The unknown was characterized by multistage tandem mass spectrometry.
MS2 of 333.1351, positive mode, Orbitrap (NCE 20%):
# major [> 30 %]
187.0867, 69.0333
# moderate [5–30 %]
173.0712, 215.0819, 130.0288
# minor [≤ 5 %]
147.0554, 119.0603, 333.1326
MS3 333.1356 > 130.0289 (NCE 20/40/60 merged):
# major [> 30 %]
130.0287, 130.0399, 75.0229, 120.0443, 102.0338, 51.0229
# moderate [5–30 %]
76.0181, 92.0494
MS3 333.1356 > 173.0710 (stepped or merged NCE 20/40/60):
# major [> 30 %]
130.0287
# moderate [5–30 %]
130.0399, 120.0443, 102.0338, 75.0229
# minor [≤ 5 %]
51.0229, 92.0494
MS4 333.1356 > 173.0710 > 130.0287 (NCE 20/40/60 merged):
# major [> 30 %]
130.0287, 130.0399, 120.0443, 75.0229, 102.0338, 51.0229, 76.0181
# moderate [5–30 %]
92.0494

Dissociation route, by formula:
C19H17N4O2+ -(C11H13N3O)-> C8H4NO+
C19H17N4O2+ -(C9H8N2O)-> C10H9N2O+ -(C2H5N)-> C8H4NO+
Adduct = [M+H]+
Formula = C19H16N4O2
Name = 3-cyano-N-[1-(3-phenyl-1,2,4-oxadiazol-5-yl)propan-2-yl]benzamide
Smiles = c1(-c2noc(CC(C)NC(=O)c3cccc(C#N)c3)n2)ccccc1
